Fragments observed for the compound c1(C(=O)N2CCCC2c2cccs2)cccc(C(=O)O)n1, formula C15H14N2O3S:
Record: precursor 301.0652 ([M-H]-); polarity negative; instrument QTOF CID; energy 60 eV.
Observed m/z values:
78.0340 341
82.9959 291
89.0253 198
92.0493 187
134.0071 1000
155.0384 312
160.0209 270
187.0091 245
CCS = 180.4
